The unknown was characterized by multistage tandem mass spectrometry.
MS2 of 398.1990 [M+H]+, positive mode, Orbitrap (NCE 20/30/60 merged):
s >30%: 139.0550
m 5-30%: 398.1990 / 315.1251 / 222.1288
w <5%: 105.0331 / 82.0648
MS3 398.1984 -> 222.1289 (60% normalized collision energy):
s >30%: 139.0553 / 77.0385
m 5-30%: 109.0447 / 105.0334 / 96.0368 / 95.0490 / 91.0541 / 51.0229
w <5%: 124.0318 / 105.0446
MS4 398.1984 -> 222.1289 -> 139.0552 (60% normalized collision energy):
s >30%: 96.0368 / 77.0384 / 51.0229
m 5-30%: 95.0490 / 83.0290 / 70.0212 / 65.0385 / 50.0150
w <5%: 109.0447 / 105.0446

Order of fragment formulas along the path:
C21H25FN5O2+ -(C8H8N4O)-> C13H17FNO+ -(C5H9N)-> C8H8FO+
1. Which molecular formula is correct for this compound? C21H24FN5O2
2. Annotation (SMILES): COc1ccc(CN2CCC(Oc3ncc(-c4cnn(C)c4)cn3)CC2)cc1F
